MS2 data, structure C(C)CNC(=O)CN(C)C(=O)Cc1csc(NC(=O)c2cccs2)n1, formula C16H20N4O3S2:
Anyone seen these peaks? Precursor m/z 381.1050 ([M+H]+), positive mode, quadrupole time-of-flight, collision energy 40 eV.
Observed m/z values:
```
110.990 : 100%
250.995 : 67%
223.000 : 30%
252.991 : 8%
131.118 : 7%
232.984 : 6%
112.986 : 5%
195.989 : 4%
224.997 : 3%
294.037 : 3%
```
CCS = 185.5
